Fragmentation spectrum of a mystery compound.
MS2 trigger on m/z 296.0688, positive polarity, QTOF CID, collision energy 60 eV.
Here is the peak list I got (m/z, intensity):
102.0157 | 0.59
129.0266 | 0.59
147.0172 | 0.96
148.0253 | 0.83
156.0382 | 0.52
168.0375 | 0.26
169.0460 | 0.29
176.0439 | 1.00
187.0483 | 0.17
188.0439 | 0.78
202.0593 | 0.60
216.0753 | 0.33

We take [M+H]+, so the intact neutral weighs 296.0688 - 1.0073 = 295.0615 Da.
Of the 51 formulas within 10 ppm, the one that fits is C10H12F3N3O2S (+4.4 ppm, RDBE 5).
Annotated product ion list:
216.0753 C9H9F3N3+, loss of CH4O2S
202.0593 C8H7F3N3+, loss of C2H6O2S
188.0439 C7H5F3N3+, loss of C3H8O2S
187.0483 C8H6F3N2+, loss of C2H7NO2S
176.0439 C6H5F3N3+, loss of C4H8O2S
147.0172 C5H2F3N2+, loss of C5H11NO2S
These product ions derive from O=S1(=O)CCCN(c2nccc(C(F)(F)F)n2)CC1, molecular formula C10H12F3N3O2S.
